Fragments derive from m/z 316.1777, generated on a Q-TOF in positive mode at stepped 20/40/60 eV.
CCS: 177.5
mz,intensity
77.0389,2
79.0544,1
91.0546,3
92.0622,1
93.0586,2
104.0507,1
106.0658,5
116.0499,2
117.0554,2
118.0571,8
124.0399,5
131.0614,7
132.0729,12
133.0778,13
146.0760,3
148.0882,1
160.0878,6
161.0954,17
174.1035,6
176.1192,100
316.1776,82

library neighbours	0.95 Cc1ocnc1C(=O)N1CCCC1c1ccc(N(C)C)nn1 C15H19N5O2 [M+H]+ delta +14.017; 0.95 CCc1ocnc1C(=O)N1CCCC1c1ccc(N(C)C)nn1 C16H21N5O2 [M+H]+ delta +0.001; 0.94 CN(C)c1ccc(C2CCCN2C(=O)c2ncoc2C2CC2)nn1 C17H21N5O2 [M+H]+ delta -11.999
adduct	[M+H]+
candidate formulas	C14H26N3O3P (-2.4 ppm), C16H21N5O2 (+2.9 ppm), C11H22ClN9 (+5.6 ppm), C10H26ClN5O4 (+9.8 ppm), C21H21N3 (-9.9 ppm); 24 CHNOPSFCl formulas within 10 ppm
formula	C16H21N5O2
fragments	176.1192 C10H14N3+; 174.1035 C10H12N3+; 160.0878 C9H10N3+; 133.0778 C8H9N2+; 131.0614 C8H7N2+; 124.0399 C6H6NO2+
smiles	n1nc(N(C)C)ccc1C1CCCN1C(=O)c1nc(C)oc1C
name	6-[1-(2,5-dimethyl-1,3-oxazole-4-carbonyl)pyrrolidin-2-yl]-N,N-dimethylpyridazin-3-amine
